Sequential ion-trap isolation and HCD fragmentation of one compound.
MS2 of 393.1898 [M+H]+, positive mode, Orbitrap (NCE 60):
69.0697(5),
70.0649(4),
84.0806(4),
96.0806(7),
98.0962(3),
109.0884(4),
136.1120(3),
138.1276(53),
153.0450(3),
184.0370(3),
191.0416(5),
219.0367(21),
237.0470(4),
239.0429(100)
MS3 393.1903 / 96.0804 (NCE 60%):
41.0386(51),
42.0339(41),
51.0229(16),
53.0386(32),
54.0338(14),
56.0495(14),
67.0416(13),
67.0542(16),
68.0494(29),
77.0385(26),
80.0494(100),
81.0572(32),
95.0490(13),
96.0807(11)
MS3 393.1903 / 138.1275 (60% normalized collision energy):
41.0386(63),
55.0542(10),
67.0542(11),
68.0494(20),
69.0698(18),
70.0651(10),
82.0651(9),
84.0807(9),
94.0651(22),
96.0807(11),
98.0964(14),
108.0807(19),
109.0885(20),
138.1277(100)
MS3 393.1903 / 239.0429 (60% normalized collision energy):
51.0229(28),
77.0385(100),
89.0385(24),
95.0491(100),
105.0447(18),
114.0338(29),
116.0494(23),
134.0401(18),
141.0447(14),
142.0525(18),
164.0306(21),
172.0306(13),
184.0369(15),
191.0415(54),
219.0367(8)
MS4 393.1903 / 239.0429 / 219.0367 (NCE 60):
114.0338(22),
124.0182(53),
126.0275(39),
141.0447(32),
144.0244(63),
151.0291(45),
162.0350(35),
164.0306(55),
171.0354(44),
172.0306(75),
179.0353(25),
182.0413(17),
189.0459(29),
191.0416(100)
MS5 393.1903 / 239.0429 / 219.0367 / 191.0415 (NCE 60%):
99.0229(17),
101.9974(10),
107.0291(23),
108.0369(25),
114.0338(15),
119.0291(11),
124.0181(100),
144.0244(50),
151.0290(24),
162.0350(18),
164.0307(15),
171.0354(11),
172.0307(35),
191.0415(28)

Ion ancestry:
C20H24F3N4O+, minus C14H14F3N3O gives C6H10N+
C20H24F3N4O+, minus C11H8F3N3O gives C9H16N+
C20H24F3N4O+, minus C9H18N2 gives C11H6F3N2O+, minus FH gives C11H5F2N2O+, minus CO gives C10H5F2N2+
Formula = C20H23F3N4O
Smiles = O=C(NCC1CCN(C2CC2)CC1)c1cnn(-c2ccccc2)c1C(F)(F)F
